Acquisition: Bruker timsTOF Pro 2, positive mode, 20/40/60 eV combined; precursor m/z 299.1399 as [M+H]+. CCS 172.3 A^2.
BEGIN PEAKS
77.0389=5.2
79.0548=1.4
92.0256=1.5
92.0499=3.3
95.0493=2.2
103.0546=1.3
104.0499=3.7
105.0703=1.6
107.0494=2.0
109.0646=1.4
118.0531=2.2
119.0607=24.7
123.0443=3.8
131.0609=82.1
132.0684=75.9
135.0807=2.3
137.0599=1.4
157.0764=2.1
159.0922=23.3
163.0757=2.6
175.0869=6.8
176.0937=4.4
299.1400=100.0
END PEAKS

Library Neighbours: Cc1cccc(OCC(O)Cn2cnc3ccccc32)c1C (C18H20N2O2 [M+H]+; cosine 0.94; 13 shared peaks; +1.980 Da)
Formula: C17H18N2O3
Precursor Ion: C17H19N2O3+
Fragments: 132.0684 C8H8N2+, 131.0609 C8H7N2+, 119.0607 C7H7N2+
Diagnostic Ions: 77.0389 = phenyl
Groups: alcohol, methoxy, benzene ring, imidazole
Smiles: COc1ccc(OCC(O)Cn2cnc3ccccc32)cc1
Name: 1-(1H-1,3-benzodiazol-1-yl)-3-(4-methoxyphenoxy)propan-2-ol
